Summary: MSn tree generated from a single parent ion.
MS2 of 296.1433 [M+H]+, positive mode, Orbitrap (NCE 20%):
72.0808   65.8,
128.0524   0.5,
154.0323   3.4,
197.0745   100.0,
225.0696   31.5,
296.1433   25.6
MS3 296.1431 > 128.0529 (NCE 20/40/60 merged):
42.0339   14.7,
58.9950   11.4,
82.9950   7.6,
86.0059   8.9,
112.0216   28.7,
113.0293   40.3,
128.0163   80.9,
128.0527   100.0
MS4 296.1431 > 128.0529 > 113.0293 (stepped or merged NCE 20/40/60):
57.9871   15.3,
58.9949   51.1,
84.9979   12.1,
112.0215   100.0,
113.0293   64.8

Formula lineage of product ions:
C14H22N3O2S+ -(C8H12N2O2)-> C6H10NS+ -(CH3)-> C5H7NS+
{"formula": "C14H21N3O2S", "smiles": "CC(NC(=O)c1cnc(C(C)C)s1)C(=O)N1CCCC1"}
